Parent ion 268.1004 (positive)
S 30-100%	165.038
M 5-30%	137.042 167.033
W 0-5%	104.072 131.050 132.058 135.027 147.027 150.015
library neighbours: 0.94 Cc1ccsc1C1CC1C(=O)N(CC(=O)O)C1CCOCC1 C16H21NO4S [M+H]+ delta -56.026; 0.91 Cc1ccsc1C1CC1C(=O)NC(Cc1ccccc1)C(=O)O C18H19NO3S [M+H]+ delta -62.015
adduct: [M+H]+
neutral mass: 267.0929
candidate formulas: C13H17NO3S (+0.8 ppm), C11H19F2NS2 (+1.6 ppm), C14H10FN5 (+4.1 ppm), C9H17NO8 (-8.6 ppm), C12H20Cl2FN (-9.6 ppm); 19 CHNOPSFCl formulas within 10 ppm
formula: C13H17NO3S
fragments: 165.038 C9H9OS+, 137.042 C8H9S+, 104.072 C4H10NO2+
smiles: CCN(CC(=O)O)C(=O)C1CC1c1sccc1C
instrument: Bruker timsTOF Pro 2
collision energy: 20 eV
ccs: 156.1
